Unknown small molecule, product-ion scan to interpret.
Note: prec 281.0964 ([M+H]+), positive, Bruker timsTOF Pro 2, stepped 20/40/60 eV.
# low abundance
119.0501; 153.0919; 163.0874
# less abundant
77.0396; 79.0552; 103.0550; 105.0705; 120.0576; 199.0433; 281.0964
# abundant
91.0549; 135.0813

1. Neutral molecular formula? C13H16N2O3S
2. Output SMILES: COc1cc(S(=O)(=O)n2cnc(C)c2)c(C)cc1C
